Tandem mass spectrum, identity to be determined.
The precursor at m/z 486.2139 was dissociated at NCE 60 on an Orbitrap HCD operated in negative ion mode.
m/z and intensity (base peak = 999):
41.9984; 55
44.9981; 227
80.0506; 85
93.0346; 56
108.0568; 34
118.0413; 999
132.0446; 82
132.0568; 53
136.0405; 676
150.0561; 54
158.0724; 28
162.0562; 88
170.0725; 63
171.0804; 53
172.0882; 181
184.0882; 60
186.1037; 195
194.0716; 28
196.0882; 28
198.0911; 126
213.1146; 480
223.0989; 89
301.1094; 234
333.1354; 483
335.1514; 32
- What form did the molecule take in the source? [M+HCOO]-
- Mass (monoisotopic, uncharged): 441.2165
- What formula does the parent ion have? C27H28N5O4-
- Peak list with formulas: 333.1354 C19H17N4O2-, 136.0405 C7H6NO2-, 118.0413 C6H4N3-
- What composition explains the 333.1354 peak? C19H17N4O2-
- Seeing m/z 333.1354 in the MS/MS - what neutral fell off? C8H11NO2
- Top-ranked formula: C26H27N5O2
- IHD? 16
- Chemical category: Piperidines
- Notes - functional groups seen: amide; methoxy; benzene ring; pyridine; piperidine
- Name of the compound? [(2S)-3-benzyliminospiro[1,4-dihydropyrido[2,3-b]pyrazine-2,3'-piperidine]-1'-yl]-(2-methoxyphenyl)methanone
- Resolved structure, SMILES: COc1ccccc1C(=O)N1CCCC2(C1)Nc1cccnc1N=C2NCc1ccccc1
